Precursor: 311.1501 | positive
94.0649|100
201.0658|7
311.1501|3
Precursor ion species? [M+H]+. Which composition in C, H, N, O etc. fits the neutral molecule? C17H18N4O2. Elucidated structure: Cn1cccc1CNC(=O)CCc1nc(=O)c2ccccc2[nH]1. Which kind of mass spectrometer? Orbitrap ID-X. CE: 15% (normalized).
